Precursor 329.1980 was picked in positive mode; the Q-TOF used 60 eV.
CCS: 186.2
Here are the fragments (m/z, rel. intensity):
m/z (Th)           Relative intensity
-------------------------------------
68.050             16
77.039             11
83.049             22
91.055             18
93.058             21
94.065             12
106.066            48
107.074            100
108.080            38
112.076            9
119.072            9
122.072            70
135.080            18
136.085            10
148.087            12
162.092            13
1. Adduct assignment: [M+H]+
2. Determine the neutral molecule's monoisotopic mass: 328.1899
3. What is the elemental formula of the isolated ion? C18H25N4O2+
4. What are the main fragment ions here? 162.092 C10H12NO+, 148.087 C8H10N3+, 122.072 C6H8N3+, 107.074 C7H9N+, 106.066 C7H8N+, 91.055 C7H7+, 83.049 C5H7O+, 68.050 C4H6N+
5. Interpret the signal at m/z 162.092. C10H12NO+
6. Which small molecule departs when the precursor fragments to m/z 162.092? C8H13N3O
7. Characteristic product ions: 77.039 = phenyl
8. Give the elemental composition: C18H24N4O2
9. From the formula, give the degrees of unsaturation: 9
10. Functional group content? amide, benzene ring
11. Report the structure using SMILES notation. CCN(C(=O)Cc1nnc(C2CCOCC2)[nH]1)c1ccccc1C
